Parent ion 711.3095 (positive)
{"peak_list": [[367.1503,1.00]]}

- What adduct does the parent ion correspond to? [2M+Na]+
- Monoisotopic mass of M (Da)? 344.1597
- Which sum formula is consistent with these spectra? C16H20N6O3
- Write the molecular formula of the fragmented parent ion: C32H40N12NaO6+
- Which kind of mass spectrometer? Bruker timsTOF Pro 2
- Energy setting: 20 eV
- CCS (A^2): 266.7
